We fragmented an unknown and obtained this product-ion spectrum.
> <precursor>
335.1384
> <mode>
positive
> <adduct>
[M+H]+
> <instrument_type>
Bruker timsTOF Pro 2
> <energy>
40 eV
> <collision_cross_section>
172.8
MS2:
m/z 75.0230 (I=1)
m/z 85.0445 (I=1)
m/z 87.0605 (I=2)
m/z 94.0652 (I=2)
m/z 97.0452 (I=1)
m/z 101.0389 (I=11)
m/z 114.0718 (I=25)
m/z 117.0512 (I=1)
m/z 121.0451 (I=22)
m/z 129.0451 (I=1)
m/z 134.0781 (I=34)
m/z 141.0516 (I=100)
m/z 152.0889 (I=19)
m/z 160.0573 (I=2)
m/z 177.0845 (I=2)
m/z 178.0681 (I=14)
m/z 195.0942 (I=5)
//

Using [M+H]+, the arithmetic 335.1384 - 1.0073 gives 334.1311 Da for M.
Taking C15H18F4N2O2 from the 64 candidates at 10 ppm (+2.0 ppm error, RDBE 6).
Subformula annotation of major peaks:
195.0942 C7H13F2N2O2+, loss of C8H6F2
178.0681 C7H10F2NO2+, loss of C8H9F2N
152.0889 C6H12F2NO+, loss of C9H7F2NO
134.0781 C6H10F2N+, loss of C9H9F2NO2
121.0451 C8H6F+, loss of C7H13F3N2O2
114.0718 C6H9FN+, loss of C9H10F3NO2
101.0389 C8H5+, loss of C7H14F4N2O2
Output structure CC(NC(=O)N1CCC(O)(C(F)F)CC1)c1ccc(F)cc1F, formula C15H18F4N2O2.
Record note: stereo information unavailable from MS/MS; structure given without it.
